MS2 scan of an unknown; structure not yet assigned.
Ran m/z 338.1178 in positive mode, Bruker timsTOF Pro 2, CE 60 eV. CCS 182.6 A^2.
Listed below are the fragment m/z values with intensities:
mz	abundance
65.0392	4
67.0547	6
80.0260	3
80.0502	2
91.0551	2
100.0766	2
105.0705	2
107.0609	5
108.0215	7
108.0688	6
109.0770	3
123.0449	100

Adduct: [M+H]+
Formula: C15H19N3O4S
Smiles: CCc1ccc(C(=O)N2CCS(=O)(=O)CC2c2cnn(C)c2)o1
